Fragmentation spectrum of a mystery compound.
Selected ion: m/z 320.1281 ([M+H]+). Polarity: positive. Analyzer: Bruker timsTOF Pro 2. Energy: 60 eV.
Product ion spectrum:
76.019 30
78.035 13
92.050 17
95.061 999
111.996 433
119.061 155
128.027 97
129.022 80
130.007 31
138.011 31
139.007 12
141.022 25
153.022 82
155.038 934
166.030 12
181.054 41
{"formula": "C15H18ClN5O", "smiles": "Cn1cc(CC(=O)N2CCN(c3ccc(Cl)cn3)CC2)cn1", "name": "1-[4-(5-chloropyridin-2-yl)piperazin-1-yl]-2-(1-methyl-1H-pyrazol-4-yl)ethan-1-one"}
